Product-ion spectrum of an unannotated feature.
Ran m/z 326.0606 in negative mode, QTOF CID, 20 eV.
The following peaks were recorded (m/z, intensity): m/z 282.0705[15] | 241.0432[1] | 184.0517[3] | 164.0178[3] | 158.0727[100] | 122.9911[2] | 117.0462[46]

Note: [M-H]- assumed; M = 326.0606 + 1.0073 = 327.0679 Da.
Mass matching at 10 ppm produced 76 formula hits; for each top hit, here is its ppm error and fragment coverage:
C16H13N3O3S +0.3 ppm, 100%
C11H16F2NO6P -1.4 ppm, 100%
C13H11F2N3O5 +3.7 ppm, 100%
Equal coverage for C16H13N3O3S and C13H11F2N3O5 in the MS/MS; the formula we report is C16H13N3O3S (+0.3 ppm, RDBE 12).
Reading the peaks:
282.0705 C15H12N3OS-, loss of carbon dioxide (CO2)
158.0727 C9H8N3-, loss of C7H4O3S
Structural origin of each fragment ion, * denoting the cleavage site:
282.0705 *c1ccn(-c2ccccc2NC(=O)Cc2cccs2)n1
158.0727 *Nc1ccccc1-n1ccc(*)n1
Answer: C16H13N3O3S, O=C(Cc1cccs1)Nc1ccccc1-n1ccc(C(=O)O)n1
